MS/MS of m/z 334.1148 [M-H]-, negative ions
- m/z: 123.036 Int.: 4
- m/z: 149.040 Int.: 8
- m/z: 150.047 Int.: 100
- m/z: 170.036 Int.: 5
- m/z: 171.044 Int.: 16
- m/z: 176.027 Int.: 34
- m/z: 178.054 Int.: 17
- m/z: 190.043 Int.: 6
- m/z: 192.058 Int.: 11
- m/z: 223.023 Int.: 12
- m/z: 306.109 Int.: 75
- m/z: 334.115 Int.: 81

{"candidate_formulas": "C15H18FN5OS (+1.4 ppm), C15H21N5S2 (-5.3 ppm), C20H18ClN3 (+9.4 ppm); 57 CHNOPSFCl formulas within 10 ppm", "formula": "C15H18FN5OS", "fragments": "178.054 C7H5FN5-", "name": "2-[(cyclopentylmethyl)sulfanyl]-N-[2-fluoro-5-(1H-1,2,3,4-tetrazol-1-yl)phenyl]acetamide", "smiles": "O=C(CSCC1CCCC1)Nc1cc(-n2cnnn2)ccc1F", "instrument": "Bruker timsTOF Pro 2", "collision_energy": "20 eV", "ccs": "179.5"}
